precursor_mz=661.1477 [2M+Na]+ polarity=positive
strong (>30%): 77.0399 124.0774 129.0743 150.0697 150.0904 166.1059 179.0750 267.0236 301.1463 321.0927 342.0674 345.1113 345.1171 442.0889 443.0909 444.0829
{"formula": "C14H16ClF2NO3", "name": "2-(4-chloro-2-methylphenoxy)-1-[3-(difluoromethyl)-3-hydroxypyrrolidin-1-yl]ethan-1-one", "smiles": "c1cc(Cl)cc(C)c1OCC(=O)N1CCC(O)(C(F)F)C1", "instrument": "Bruker timsTOF Pro 2", "collision_energy": "60 eV", "ccs": "243.4"}
